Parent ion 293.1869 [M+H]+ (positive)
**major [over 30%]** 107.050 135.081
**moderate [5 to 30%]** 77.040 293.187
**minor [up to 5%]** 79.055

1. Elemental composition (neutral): C16H24N2O3
2. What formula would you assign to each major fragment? 135.081 C9H11O+, 107.050 C7H7O+, 77.040 C6H5+
3. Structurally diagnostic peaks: 107.050 = hydroxybenzyl, 77.040 = phenyl
4. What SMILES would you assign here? C(C(=O)O)N1CCCN(Cc2ccc(OCC)cc2)CC1
5. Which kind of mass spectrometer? Bruker timsTOF Pro 2
6. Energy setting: stepped 20/40/60 eV
7. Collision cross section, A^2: 170.4
